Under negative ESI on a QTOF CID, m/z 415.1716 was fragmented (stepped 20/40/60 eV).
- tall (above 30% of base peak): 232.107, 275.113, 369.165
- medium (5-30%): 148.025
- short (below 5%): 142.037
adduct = [M+HCOO]-
candidate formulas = C11H27FN8OS2 (+0.2 ppm), C8H23ClF4N10 (+0.6 ppm), C18H24F6O (+0.7 ppm), C16H21F3N6O (+1.4 ppm), C12H23N10O2P (-2.5 ppm); 74 CHNOPSFCl formulas within 10 ppm
formula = C16H21F3N6O
smiles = Cc1n[nH]cc1CNC(=O)N(C)CC1CCc2nc(C(F)(F)F)cn2C1
